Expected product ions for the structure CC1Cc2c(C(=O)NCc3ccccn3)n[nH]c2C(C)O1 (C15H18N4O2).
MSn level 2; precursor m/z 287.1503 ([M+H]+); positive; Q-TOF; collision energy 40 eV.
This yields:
77.040 = 2.3 C6H5+, 92.051 = 35.2 C6H6N+, 109.077 = 14.8 C6H9N2+, 135.056 = 100.0 C7H7N2O+, 179.082 = 84.1 C9H11N2O2+, 225.114 = 8.5 C13H13N4+, 269.141 = 6.0 C15H17N4O+
